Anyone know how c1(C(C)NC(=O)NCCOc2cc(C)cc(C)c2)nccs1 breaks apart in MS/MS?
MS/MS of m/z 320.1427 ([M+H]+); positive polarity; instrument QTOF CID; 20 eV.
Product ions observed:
High (30-100%): 112.022 [C5H6NS+],129.049 [C5H9N2S+]
Mid (5-30%): 155.028 [C6H7N2OS+],166.123 [C10H16NO+]
Low (0-5%): 86.006 [C3H4NS+],198.070 [C8H12N3OS+],320.143 [C16H22N3O2S+]
Collision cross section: 175.1
